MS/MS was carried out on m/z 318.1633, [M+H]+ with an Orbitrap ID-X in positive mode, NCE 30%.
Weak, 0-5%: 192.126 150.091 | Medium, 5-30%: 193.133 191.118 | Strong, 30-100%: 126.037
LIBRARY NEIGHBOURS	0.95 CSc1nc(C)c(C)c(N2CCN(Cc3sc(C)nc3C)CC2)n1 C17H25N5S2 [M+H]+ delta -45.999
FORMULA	C17H23N3OS
PRECURSOR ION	C17H24N3OS+
FRAGMENTS	193.133 C11H17N2O+, 191.118 C11H15N2O+, 126.037 C6H8NS+
GROUPS	methoxy; tertiary amine; aniline nitrogen; benzene ring; piperazine; thiazole
SMILES	c1(CN2CCN(c3ccccc3OC)CC2)sc(C)nc1C
NAME	1-[(2,4-dimethyl-1,3-thiazol-5-yl)methyl]-4-(2-methoxyphenyl)piperazine
